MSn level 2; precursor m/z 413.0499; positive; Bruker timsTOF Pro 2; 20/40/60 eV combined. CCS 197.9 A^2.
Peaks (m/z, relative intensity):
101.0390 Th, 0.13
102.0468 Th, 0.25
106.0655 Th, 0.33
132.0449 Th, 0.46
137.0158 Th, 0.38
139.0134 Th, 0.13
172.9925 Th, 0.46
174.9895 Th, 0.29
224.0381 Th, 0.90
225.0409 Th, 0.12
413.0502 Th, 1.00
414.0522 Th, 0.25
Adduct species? [M+H]+. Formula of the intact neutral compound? C18H18Cl2N2O3S. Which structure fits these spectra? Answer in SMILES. c1c(Cl)ccc(CCNC(=O)c2ccc(N3CCCS3(=O)=O)cc2)c1Cl.
